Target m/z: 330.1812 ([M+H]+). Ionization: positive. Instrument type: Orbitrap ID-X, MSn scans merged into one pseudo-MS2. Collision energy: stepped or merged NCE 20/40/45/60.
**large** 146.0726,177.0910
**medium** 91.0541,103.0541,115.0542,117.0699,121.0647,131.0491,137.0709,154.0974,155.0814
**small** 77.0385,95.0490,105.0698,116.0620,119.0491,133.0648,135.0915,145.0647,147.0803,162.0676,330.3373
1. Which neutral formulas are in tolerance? C18H23N3O3 (-0.1 ppm), C9H25FN7O3P (-0.4 ppm), C11H20FN9O2 (+4.6 ppm); 17 CHNOPSFCl formulas within 5 ppm
2. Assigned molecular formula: C18H23N3O3
3. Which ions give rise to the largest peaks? 177.0910 C11H13O2+; 146.0726 C10H10O+; 131.0491 C9H7O+; 103.0541 C8H7+; 91.0541 C7H7+
4. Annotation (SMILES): COc1cc2c(cc1OC)C(NC(=O)c1cc(C(C)C)[nH]n1)CC2
